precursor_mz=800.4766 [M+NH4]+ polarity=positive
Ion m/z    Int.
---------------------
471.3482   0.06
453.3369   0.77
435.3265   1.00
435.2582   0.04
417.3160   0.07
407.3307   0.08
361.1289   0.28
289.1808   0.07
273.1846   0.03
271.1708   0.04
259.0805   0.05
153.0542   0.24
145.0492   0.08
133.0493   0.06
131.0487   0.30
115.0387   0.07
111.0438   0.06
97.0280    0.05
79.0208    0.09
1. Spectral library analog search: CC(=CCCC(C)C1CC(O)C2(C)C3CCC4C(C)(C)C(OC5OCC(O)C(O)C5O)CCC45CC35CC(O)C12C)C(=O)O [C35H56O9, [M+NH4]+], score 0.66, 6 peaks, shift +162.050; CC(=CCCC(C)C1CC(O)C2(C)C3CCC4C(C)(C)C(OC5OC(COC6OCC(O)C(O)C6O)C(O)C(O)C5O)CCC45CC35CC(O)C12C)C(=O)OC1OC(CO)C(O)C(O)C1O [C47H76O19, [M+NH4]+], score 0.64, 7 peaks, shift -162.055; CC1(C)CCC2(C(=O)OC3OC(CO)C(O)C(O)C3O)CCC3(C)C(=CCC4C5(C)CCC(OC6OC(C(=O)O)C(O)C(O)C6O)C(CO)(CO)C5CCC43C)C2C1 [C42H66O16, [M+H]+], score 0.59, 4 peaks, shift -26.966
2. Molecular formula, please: C41H66O14
3. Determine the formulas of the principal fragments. 453.3369 C30H45O3+, 435.3265 C30H43O2+, 153.0542 C8H9O3+
4. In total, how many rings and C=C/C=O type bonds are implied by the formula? 9
5. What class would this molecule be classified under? Steroids and steroid derivatives / Steroidal glycosides
6. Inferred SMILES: CC(=CCCC(C)C1CC(O)C2(C)C3CCC4C(C)(C)C(OC5OCC(O)C(O)C5OC5OC(CO)C(O)C(O)C5O)CCC45CC35CC(O)C12C)C(=O)O
7. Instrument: Orbitrap ID-X
8. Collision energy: NCE 20
